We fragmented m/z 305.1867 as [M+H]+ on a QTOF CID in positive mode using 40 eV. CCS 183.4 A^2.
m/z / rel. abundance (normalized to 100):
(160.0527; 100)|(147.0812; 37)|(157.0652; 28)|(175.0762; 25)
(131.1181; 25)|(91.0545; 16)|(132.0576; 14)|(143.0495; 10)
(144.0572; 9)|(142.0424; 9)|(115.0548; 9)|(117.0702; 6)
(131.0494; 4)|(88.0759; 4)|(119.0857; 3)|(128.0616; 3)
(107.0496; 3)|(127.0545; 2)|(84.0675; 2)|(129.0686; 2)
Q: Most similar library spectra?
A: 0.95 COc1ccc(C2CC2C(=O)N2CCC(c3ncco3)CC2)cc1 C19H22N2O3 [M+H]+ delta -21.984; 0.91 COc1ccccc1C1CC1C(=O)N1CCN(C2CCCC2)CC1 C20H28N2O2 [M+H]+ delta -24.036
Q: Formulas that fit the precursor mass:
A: C17H24N2O3 (+2.4 ppm), C15H26F2N2S (+3.1 ppm), C12H24F4N2O2 (+6.7 ppm); 15 CHNOPSFCl formulas within 10 ppm
Q: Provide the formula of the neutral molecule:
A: C17H24N2O3
Q: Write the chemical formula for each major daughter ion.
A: 160.0527 C10H8O2+, 157.0652 C11H9O+, 147.0812 C10H11O+
Q: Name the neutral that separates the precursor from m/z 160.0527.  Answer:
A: C7H17N2O
Q: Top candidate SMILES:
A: COc1ccc(C2CC2C(=O)N2CCN(CCO)CC2)cc1
